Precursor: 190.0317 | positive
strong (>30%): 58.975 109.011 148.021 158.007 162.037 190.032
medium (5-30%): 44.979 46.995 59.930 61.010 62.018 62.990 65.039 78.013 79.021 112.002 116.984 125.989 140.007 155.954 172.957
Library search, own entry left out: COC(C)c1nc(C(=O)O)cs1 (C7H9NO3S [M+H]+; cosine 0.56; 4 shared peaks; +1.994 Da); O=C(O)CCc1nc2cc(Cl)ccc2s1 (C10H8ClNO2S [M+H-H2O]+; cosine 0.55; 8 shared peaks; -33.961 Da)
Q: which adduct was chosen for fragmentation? [M+H-H2O]+
Which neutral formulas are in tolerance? C10H9NO2S (-2.0 ppm), C4H8F3NO5 (-2.3 ppm), C8H3F2N5 (-3.2 ppm), C7H7F2NO4 (+3.3 ppm); 6 CHNOPSFCl formulas within 5 ppm
From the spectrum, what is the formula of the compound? C10H9NO2S
Write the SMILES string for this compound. c1cccc2nc(CCC(=O)O)sc12
MS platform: Orbitrap ID-X
Energy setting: stepped or merged NCE 20/45/60
